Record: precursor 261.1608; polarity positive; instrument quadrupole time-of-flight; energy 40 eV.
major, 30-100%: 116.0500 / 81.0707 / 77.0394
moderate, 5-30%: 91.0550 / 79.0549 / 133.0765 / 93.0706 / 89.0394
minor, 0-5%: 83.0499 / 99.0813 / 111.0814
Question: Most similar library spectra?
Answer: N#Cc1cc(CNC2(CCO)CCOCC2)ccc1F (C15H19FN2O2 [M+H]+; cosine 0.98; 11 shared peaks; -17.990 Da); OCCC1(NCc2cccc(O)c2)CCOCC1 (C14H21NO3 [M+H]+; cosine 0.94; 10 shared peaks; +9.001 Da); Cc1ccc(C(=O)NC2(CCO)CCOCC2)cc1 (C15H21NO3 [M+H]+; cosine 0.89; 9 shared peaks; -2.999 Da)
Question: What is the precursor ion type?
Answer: [M+H]+
Question: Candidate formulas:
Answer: C12H21FN2O3 (-0.4 ppm), C15H20N2O2 (+4.0 ppm), C12H24N2O2S (-8.9 ppm), C10H18F2N6 (-9.9 ppm); 10 CHNOPSFCl formulas within 10 ppm
Question: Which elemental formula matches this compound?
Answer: C15H20N2O2
Question: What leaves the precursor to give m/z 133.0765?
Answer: C7H12O2
Question: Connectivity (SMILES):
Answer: N#Cc1cccc(CNC2(CCO)CCOCC2)c1
Question: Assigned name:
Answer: 3-({[4-(2-hydroxyethyl)oxan-4-yl]amino}methyl)benzonitrile
